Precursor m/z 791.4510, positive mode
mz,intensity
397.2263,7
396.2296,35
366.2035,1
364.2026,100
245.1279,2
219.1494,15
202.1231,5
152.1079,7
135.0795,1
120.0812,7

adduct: [2M+H]+
neutral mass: 395.2209
formula: C23H29N3O3
fragments: 396.2296 C23H30N3O3+; 364.2026 C22H26N3O2+; 219.1494 C13H19N2O+; 152.1079 C9H14NO+; 120.0812 C8H10N+
smiles: COCc1ccccc1CNC(=O)NCc1ccc(C(=O)N2CCCCC2)cc1
instrument: Bruker timsTOF Pro 2
collision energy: 40 eV
ccs: 274.4
